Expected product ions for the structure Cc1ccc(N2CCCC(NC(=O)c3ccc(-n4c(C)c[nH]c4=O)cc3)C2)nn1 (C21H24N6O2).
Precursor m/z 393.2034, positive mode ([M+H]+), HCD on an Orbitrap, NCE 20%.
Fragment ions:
[393.203, 100] [201.066, 12] [176.118, 12]
